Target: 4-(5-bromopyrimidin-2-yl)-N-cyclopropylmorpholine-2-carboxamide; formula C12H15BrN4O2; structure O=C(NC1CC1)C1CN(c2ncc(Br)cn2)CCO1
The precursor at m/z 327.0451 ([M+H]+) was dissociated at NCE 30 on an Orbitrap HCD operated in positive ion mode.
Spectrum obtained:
**s (over 30%)** 241.9924 [C8H9BrN3O+]
**m (5 to 30%)** 58.0651 [C3H8N+] 213.9976 [C7H9BrN3+] 327.0450 [C12H16BrN4O2+]
**w (up to 5%)** 199.9818 [C6H7BrN3+] 223.9821 [C8H7BrN3+]
